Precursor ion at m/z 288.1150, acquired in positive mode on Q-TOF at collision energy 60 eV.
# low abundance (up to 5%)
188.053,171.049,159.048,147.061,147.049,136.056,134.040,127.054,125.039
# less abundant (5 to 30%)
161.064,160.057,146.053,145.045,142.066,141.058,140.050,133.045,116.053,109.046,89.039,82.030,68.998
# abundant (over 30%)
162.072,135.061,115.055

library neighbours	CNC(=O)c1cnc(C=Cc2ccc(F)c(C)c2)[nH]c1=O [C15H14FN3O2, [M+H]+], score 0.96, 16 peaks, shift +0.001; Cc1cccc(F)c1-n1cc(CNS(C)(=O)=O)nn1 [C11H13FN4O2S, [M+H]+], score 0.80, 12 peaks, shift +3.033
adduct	[M+H]+
formula	C15H14FN3O2
fragments	135.061 C9H8F+; 133.045 C9H6F+; 109.046 C7H6F+
rdbe	10
smiles	CNC(=O)c1cnc(C=Cc2ccc(C)c(F)c2)[nH]c1=O
name	2-[2-(3-fluoro-4-methylphenyl)ethenyl]-N-methyl-6-oxo-1,6-dihydropyrimidine-5-carboxamide
